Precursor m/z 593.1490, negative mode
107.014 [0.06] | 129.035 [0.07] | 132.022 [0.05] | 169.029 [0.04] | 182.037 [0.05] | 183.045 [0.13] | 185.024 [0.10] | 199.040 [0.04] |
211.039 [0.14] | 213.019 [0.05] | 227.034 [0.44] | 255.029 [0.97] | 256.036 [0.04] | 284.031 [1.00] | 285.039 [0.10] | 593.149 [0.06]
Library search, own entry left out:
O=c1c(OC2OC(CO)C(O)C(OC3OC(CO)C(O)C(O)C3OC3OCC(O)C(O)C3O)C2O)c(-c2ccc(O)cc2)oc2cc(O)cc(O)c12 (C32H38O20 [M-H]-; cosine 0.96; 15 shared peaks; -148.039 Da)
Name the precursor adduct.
[M-H]-
Which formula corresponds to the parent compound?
C27H30O15
Which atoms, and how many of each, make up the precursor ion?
C27H29O15-
Exercise: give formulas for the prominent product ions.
285.039 C15H9O6-, 284.031 C15H8O6-, 255.029 C14H7O5-
What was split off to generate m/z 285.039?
C12H20O9
RDBE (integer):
13
Substructure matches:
phenol; alcohol; glycoside; benzene ring
Name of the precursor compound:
kaempferol-7-O-hexosyl(1-2)deoxyhexoside
Report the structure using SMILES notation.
CC1OC(OC2C(Oc3cc(O)c4c(=O)c(O)c(-c5ccc(O)cc5)oc4c3)OC(CO)C(O)C2O)C(O)C(O)C1O
MS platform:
Orbitrap ID-X, MSn scans merged into one pseudo-MS2
Energy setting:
merged NCE 20/40/45/60
